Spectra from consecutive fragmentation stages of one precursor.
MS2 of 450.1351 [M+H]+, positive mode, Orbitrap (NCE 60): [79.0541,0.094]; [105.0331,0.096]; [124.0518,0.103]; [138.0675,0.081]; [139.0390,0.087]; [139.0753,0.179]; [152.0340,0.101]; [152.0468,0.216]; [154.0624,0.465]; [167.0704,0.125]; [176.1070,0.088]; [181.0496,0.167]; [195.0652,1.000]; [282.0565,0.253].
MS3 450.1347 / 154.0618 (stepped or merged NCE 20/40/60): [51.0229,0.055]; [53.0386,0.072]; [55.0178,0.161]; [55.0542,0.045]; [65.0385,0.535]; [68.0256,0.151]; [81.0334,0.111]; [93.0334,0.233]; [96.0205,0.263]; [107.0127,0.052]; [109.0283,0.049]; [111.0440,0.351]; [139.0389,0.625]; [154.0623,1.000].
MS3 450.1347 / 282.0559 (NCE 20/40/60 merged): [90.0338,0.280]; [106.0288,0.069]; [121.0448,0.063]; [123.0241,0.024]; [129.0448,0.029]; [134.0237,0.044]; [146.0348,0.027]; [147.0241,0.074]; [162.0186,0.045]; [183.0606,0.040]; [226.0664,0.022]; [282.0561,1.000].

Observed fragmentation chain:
C25H21FNO6+, minus C17H11FNO3 gives C8H10O3+
C25H21FNO6+, minus C9H12O3 gives C16H9FNO3+
formula: C25H20FNO6
smiles: COc1cc(C(=O)Nc2ccc3oc(-c4ccccc4F)cc(=O)c3c2)cc(OC)c1OC
